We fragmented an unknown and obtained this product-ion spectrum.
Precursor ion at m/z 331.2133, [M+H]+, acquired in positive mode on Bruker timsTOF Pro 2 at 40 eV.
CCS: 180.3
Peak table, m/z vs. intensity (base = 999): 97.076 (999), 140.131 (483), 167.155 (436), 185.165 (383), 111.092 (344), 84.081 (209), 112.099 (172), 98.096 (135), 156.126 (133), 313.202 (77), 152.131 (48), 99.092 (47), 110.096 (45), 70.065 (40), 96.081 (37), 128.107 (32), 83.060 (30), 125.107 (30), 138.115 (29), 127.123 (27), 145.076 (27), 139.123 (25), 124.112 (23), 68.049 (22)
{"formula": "C18H26N4O2", "smiles": "CC(C(=O)Nc1ccccc1C#N)N1CCN(CC(C)(C)O)CC1"}
